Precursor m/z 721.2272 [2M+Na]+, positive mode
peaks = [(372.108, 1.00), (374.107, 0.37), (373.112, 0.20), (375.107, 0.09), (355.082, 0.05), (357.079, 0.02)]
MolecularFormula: C17H20ClN3O3. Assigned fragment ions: 372.108 C17H20ClN3NaO3+, 355.082 C17H17ClN2NaO3+. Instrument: Bruker timsTOF Pro 2. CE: 20/40/60 eV combined. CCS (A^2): 258.7.
